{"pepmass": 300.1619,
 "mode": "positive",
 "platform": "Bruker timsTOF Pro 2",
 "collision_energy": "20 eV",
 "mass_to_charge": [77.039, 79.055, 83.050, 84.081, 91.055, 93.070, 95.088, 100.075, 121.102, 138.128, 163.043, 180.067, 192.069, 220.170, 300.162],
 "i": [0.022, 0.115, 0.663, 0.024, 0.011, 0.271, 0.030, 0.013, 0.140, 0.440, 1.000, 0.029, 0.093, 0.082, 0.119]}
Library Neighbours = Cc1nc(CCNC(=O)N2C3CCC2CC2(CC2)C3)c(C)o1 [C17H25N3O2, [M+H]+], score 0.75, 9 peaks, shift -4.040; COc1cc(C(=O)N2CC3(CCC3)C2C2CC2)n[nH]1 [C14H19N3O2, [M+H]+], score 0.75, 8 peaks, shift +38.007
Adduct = [M+H]+
Candidate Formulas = C10H26ClN5OS (-0.1 ppm), C15H25NO3S (-3.0 ppm), C12H26FNO4S (-6.8 ppm), C18H21NO3 (+8.3 ppm); 24 CHNOPSFCl formulas within 10 ppm
Formula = C15H25NO3S
Name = 1-(2,3-dicyclopropylazetidin-1-yl)-3-methanesulfonyl-2-methylbutan-1-one
Smiles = O=C(C(C)C(C)S(C)(=O)=O)N1CC(C2CC2)C1C1CC1
